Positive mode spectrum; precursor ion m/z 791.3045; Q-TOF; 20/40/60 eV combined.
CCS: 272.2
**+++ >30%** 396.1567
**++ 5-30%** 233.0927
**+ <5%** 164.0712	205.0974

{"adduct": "[2M+H]+", "formula": "C21H21N3O5", "fragments": "396.1567 C21H22N3O5+, 233.0927 C12H13N2O3+, 205.0974 C11H13N2O2+, 164.0712 C9H10NO2+", "smiles": "c1(NC(=O)C2CC(=O)N(c3ccc4c(c3)OCCO4)C2)cnc2c(c1)COCC2"}
